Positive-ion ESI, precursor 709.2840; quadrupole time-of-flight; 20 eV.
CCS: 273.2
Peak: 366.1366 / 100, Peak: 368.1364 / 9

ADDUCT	[2M+Na]+
FORMULA	C17H21N5OS
